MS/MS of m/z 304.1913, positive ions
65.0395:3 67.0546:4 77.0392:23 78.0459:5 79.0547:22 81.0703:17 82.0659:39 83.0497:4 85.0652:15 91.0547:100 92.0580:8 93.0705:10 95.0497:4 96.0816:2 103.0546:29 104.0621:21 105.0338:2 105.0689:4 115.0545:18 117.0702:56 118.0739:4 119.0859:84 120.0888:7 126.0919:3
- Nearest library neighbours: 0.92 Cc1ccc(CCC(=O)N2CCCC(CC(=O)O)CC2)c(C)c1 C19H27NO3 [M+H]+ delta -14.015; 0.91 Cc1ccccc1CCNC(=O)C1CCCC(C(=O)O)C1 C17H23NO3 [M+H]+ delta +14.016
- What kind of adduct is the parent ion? [M+H]+
- Formulas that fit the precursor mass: C11H25N7OS (-0.3 ppm), C18H25NO3 (+1.9 ppm), C12H26N5O2P (+5.3 ppm), C13H25F4NO2 (+6.2 ppm); 12 CHNOPSFCl formulas within 10 ppm
- Elemental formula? C18H25NO3
- Which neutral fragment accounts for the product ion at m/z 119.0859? C9H15NO3
- Proposed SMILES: Cc1ccccc1C(C)CC(=O)N1CCC(CC(=O)O)CC1
- Compound: 2-{1-[3-(2-methylphenyl)butanoyl]piperidin-4-yl}acetic acid
- MS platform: Bruker timsTOF Pro 2
- Which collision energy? 60 eV
- CCS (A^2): 175.7
